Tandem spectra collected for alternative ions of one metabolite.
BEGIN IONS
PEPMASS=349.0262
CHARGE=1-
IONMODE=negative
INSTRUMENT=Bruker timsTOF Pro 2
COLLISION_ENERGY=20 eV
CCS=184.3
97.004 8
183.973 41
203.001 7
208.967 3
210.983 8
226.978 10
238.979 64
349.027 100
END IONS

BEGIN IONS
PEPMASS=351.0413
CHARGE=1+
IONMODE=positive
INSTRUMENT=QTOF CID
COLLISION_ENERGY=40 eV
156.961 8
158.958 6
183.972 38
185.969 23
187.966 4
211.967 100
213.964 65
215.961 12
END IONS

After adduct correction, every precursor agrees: 350.0335 from 349.0262 as [M-H]-; 350.0340 from 351.0413 as [M+H]+.
Question: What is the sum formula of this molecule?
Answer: C15H12Cl2N4O2
Question: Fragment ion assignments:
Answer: from the [M-H]- precursor, 238.979 C10H5Cl2N2O-; 226.978 C9H5Cl2N2O-; 210.983 C9H5Cl2N2-; 203.001 C10H4ClN2O-; 183.973 C8H4Cl2N-
Question: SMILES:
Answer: C1(c2noc(CNC(=O)c3[nH]c4ccc(Cl)cc4c3Cl)n2)CC1
